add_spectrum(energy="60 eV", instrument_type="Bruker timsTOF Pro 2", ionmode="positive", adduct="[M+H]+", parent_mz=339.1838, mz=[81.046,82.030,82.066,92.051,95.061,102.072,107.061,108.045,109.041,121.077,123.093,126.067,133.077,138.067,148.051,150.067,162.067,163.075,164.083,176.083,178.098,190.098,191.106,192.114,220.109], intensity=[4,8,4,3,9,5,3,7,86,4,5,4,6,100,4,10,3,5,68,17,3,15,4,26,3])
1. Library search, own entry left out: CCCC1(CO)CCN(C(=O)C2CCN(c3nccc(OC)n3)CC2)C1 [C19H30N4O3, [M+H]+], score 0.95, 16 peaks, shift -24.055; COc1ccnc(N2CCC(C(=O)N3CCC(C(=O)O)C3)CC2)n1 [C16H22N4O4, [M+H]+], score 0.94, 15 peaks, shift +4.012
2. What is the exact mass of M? 338.1754
3. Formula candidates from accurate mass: C13H24F2N4O4 (-0.1 ppm), C16H23FN4O3 (+3.3 ppm), C10H24FN8O2P (+6.3 ppm), C11H21F3N8O (-7.4 ppm), C15H31ClN2O2S (-8.7 ppm); 37 CHNOPSFCl formulas within 10 ppm
4. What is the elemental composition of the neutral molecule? C16H23FN4O3
5. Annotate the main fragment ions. 190.098 C10H12N3O+, 163.075 C10H11O2+, 162.067 C8H8N3O+, 126.067 C5H8N3O+, 102.072 C5H9FN+, 82.066 C5H8N+
6. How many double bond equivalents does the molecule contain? 7
7. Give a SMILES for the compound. COc1ccnc(N2CCC(C(=O)N3CC(F)CC3CO)CC2)n1
